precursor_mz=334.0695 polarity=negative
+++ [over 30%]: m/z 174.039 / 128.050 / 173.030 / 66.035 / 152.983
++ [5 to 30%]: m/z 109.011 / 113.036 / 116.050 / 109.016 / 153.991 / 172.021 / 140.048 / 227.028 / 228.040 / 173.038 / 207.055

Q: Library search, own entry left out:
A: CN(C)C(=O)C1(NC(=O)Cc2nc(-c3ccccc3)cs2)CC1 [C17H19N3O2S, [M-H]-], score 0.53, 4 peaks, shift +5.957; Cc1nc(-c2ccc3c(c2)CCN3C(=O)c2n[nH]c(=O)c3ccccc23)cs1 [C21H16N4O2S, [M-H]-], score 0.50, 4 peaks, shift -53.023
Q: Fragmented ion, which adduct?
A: [M-H]-
Q: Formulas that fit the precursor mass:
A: C15H14F5NS (+0.2 ppm), C15H17N3O2S2 (+1.7 ppm), C11H18Cl2F3N3O (-3.4 ppm), C14H13F4NO4 (-3.9 ppm); 85 CHNOPSFCl formulas within 10 ppm
Q: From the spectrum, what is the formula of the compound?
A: C15H17N3O2S2
Q: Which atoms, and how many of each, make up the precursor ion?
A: C15H16N3O2S2-
Q: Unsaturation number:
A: 9
Q: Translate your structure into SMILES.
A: CNC(=O)CNC(=O)c1c(-n2cccc2)sc2c1CCSC2
Q: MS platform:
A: Bruker timsTOF Pro 2
Q: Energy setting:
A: 60 eV
Q: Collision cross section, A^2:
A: 179.3
